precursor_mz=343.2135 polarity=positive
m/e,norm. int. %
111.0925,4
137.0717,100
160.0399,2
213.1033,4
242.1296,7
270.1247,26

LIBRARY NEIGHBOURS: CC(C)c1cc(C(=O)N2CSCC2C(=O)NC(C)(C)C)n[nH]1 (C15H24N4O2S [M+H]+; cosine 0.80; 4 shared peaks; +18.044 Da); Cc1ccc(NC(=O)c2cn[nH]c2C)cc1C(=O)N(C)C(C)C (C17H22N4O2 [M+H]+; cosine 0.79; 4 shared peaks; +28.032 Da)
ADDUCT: [M+H]+
CANDIDATE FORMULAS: C10H28FN8O2P (+1.6 ppm), C19H26N4O2 (+1.9 ppm), C13H28F2N4O4 (-4.8 ppm), C16H30N4O2S (-8.0 ppm), C17H25F3N4 (+9.0 ppm); 35 CHNOPSFCl formulas within 10 ppm
FORMULA: C19H26N4O2
FRAGMENTS: 270.1247 C15H16N3O2+; 242.1296 C14H16N3O+; 137.0717 C7H9N2O+
RDBE: 9
GROUPS: amide, benzene ring, pyrazole
SMILES: Cc1ccc(NC(=O)c2c(C)nn(C)c2C)cc1C(=O)N(C)C(C)C
INSTRUMENT: Bruker timsTOF Pro 2
COLLISION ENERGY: 40 eV
CCS: 189.0
